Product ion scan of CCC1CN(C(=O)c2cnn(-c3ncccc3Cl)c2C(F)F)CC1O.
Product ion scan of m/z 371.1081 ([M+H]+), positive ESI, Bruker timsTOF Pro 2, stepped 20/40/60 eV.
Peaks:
strong (>30%): 111.995 218.012 351.102 [C16H17ClFN4O2+] 371.109 [C16H18ClF2N4O2+]
medium (5-30%): 190.017 [C9H5ClN3+] 208.008 236.003 [C10H4ClFN3O+] 238.018 [C10H6ClFN3O+]
